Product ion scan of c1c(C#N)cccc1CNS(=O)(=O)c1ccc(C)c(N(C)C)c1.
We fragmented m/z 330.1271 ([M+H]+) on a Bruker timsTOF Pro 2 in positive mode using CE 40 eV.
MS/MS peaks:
91.0545 5
93.0703 4
104.0623 22
106.0654 92
119.0730 6
120.0812 50
121.0888 100
131.0605 8
134.0968 21
135.1043 26
185.0512 10
330.1272 11
CCS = 171.1
